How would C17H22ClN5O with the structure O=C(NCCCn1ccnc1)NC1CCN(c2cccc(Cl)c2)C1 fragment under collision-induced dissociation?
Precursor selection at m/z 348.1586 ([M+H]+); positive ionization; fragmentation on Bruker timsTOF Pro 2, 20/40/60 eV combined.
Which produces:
- INTERMEDIATE (5-30%): 99.056,111.000,138.011,154.042,178.042,223.063
- DOMINANT (>30%): 125.072,180.055,280.121,348.159
CCS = 174.4
